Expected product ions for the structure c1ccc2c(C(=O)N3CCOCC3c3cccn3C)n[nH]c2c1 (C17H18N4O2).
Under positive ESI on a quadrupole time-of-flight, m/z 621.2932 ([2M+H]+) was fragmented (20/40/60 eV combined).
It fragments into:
ABUNDANT, >30%: m/z 188.083 [C10H10N3O+]
LESS ABUNDANT, 5-30%: m/z 124.076 [C7H10NO+] / 144.056 [C8H6N3+] / 145.040 [C8H5N2O+] / 311.151 [C17H19N4O2+]
LOW ABUNDANCE, <5%: m/z 166.087
Collision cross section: 235.1
